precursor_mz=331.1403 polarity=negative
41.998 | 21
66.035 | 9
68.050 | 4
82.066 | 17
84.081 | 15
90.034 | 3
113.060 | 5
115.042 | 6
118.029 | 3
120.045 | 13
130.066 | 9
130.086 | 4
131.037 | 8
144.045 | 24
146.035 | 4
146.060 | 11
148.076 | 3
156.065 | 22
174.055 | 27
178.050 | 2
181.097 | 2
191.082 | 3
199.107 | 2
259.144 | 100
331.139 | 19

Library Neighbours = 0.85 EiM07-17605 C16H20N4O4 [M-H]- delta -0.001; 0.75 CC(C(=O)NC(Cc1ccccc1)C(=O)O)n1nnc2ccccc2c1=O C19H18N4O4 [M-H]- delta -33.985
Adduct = [M-H]-
Neutral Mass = 332.1485
Formula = C16H20N4O4
Diagnostic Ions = 41.998 = cyanate
Smiles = CC(C)CC(NC(=O)C(C)n1nnc2ccccc2c1=O)C(=O)O
Instrument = Orbitrap ID-X, MSn scans merged into one pseudo-MS2
Collision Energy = NCE 15/20/40/60 merged
